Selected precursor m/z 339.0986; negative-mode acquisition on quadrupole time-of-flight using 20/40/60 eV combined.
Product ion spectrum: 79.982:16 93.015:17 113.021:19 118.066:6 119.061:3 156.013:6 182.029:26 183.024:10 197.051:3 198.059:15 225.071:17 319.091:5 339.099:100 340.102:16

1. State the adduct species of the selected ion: [M-H]-
2. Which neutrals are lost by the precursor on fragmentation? FH (hydrogen fluoride) to 319.091
3. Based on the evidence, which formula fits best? C16H18F2N2O2S
4. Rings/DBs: 8
5. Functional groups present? secondary amine, sulfonamide, benzene ring, aryl fluoride
6. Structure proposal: CCC(NCc1cc(F)ccc1F)c1cccc(S(N)(=O)=O)c1
7. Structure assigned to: 3-(1-{[(2,5-difluorophenyl)methyl]amino}propyl)benzene-1-sulfonamide
